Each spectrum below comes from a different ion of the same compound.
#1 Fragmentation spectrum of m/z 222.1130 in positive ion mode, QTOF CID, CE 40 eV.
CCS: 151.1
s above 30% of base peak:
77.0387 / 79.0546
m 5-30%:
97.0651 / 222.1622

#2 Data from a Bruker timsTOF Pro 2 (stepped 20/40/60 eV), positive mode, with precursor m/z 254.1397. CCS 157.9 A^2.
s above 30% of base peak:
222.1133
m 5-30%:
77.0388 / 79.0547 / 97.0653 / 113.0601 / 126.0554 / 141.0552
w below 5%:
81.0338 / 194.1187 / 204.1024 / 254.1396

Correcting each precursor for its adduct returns 253.1319 from 222.1130 as [M+H-CH3OH]+, 253.1324 from 254.1397 as [M+H]+.
{"formula": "C13H19NO4", "fragments": "from the [M+H]+ precursor, 222.1133 C12H16NO3+; 141.0552 C7H9O3+; 113.0601 C6H9O2+; 79.0547 C6H7+; 77.0388 C6H5+", "smiles": "COC(=O)C1CCC1C(=O)NC1CC2CCC1O2"}
